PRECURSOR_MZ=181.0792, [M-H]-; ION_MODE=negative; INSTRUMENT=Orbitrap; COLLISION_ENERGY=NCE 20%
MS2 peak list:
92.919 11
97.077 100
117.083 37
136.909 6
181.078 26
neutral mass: 182.0867
formula: C6H12F2N2O2
precursor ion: C6H11F2N2O2-
class: Organic acids and derivatives > Carboxylic acids and derivatives > Amino acids, peptides, and analogues
smiles: NCCCC(N)(C(=O)O)C(F)F
name: Eflornithine
